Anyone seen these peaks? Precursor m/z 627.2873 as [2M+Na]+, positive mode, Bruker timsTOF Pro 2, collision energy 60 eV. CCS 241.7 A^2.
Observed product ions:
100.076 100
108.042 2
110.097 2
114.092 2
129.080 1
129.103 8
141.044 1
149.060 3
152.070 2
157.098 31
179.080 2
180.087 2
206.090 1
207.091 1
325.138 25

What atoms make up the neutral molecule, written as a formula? C14H18N6O2
Annotate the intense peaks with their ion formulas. 157.098 C7H13N2O2+; 129.103 C6H13N2O+; 100.076 C5H10NO+
Ring/double-bond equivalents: 9
Report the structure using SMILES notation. CC1OCCN(Cc2nnnn2-c2ccccc2)C1C(N)=O
